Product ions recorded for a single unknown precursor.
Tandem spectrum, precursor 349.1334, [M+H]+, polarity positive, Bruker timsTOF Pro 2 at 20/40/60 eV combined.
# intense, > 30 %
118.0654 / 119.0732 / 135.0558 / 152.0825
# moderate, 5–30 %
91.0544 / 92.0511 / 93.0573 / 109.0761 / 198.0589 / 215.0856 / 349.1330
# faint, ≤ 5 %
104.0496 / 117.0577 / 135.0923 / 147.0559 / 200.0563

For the [M+H]+ case the neutral comes to 349.1334 - 1.0073 = 348.1261 Da.
formula_candidates=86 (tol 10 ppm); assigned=C16H20N4O3S; error=+1.5 ppm; rdbe=9
Interpretation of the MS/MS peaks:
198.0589 C9H12NO2S+, loss of C7H9N3O
152.0825 C7H10N3O+, loss of C9H11NO2S
135.0558 C7H7N2O+, loss of C9H14N2O2S
119.0732 C8H9N+, loss of C8H12N3O3S
118.0654 C8H8N+, loss of C8H13N3O3S
93.0573 C6H7N+, loss of C10H14N3O3S
92.0511 C6H6N+, loss of C10H15N3O3S
Fragment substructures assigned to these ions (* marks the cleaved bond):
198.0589 *C(C)c1ccccc1NS(C)(=O)=O
152.0825 *NC(=O)NCc1cccnc1
135.0558 *C(=O)NCc1cccnc1
93.0573 *Cc1cccnc1
The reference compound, CC(NC(=O)NCc1cccnc1)c1ccccc1NS(C)(=O)=O, has the formula C16H20N4O3S.
